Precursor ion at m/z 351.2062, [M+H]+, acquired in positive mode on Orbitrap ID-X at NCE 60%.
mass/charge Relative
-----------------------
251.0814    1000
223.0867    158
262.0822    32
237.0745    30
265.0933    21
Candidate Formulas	C12H24F2N8O2 (-0.3 ppm), C19H30ClF3 (+0.3 ppm), C22H26N2O2 (-1.4 ppm), C16H31ClN2O4 (+4.8 ppm); 17 CHNOPSFCl formulas within 5 ppm
Formula	C22H26N2O2
Class	Benzenoids > Anthracenes > Anthraquinones
Smiles	CCCCNc1ccc(NCCCC)c2c1C(=O)c1ccccc1C2=O
Name	Solvent blue 35
